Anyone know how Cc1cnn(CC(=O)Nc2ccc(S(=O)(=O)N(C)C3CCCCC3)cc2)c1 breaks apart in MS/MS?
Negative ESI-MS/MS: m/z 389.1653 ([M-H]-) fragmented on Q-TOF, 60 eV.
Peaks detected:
strong (>30%): 118.030 [C7H4NO-] 213.091
medium (5-30%): 91.042 [C6H5N-] 107.038 121.041 [C6H5N2O-] 134.025
weak (<5%): 92.051 [C6H6N-] 155.006
CCS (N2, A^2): 202.4
